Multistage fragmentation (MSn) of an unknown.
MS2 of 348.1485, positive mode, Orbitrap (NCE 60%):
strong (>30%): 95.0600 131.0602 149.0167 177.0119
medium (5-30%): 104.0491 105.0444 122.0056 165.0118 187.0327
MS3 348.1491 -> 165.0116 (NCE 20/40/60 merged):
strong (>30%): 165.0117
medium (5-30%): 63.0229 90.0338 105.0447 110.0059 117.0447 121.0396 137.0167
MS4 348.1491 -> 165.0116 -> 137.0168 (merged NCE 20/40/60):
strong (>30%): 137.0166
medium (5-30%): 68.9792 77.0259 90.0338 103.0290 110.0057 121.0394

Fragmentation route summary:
C16H22N5O2S+ -(C9H17N3O)-> C7H5N2OS+ -(CO)-> C6H5N2S+
1. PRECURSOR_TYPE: [M+H]+
2. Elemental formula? C16H21N5O2S
3. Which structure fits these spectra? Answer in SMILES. CCCCNc1cc(C#N)ccc1S(=O)(=O)NCCc1cn[nH]c1
